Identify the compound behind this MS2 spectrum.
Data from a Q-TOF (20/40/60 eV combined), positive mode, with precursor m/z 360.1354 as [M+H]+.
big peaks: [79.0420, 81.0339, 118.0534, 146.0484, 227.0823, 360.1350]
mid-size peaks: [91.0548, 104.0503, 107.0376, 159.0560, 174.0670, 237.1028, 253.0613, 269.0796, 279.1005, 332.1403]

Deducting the [M+H]+ adduct from the precursor gives 360.1354 - 1.0073 = 359.1281 Da.
Formula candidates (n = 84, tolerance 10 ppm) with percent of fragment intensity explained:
C18H18FN3O4 0.0 ppm, 100%
C14H17N9OS +1.2 ppm, 100%
C19H22NO4P -1.5 ppm, 100%
C21H17N3O3 +3.2 ppm, 100%
Equal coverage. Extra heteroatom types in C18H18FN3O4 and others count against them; C21H17N3O3 stands (+3.2 ppm, RDBE 15).
Interpreting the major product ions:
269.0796 C14H11N3O3+, loss of C7H7
237.1028 C15H13N2O+, loss of C6H5NO2
146.0484 C8H6N2O+, loss of C13H12NO2
118.0534 C7H6N2+, loss of C14H12NO3
107.0376 C6H5NO+, loss of C15H13N2O2
104.0503 C7H6N+, loss of C14H12N2O3
91.0548 C7H7+, loss of C14H11N3O3; benzyl/tropylium
81.0339 C5H5O+, loss of C16H13N3O2
79.0420 C5H5N+, loss of C16H13N2O3
Here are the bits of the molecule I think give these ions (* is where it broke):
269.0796 *N(Cc1ccco1)C(=O)c1cc(-c2ccncc2)on1
146.0484 *c1cc(-c2ccncc2)on1
107.0376 *CN(*)Cc1ccco1
104.0503 *N(*)Cc1ccccc1
Best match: O=C(c1cc(-c2ccncc2)on1)N(Cc1ccccc1)Cc1ccco1 [C21H17N3O3]
